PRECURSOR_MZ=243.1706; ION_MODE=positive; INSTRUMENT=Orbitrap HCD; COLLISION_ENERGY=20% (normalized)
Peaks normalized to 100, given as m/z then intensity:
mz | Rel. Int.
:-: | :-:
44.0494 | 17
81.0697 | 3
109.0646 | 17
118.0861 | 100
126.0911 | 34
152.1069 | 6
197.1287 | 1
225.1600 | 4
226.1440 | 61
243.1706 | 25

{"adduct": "[M+H]+", "neutral_mass": "242.1630", "formula": "C12H22N2O3", "smiles": "CCOC(=O)C(C)NC(=O)C1CCCC1CN"}
